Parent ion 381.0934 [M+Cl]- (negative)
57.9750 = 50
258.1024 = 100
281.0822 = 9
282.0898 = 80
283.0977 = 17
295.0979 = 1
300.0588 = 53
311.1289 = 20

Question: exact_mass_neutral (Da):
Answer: 346.1252
Question: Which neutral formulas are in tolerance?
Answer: C18H20FN2O2P (-1.9 ppm), C11H22Cl2F2N6 (-3.2 ppm), C20H18N4S (-3.5 ppm), C12H25ClFN2O4P (+4.5 ppm); 43 CHNOPSFCl formulas within 5 ppm
Question: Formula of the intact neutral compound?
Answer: C20H18N4S
Question: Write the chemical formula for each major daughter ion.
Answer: 258.1024 C17H12N3-, 57.9750 CNS-
Question: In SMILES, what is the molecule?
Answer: CCNC(=S)Nc1ccc(-c2nccc3c2[nH]c2ccccc23)cc1
Question: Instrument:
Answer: Orbitrap ID-X
Question: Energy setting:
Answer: 60% (normalized)
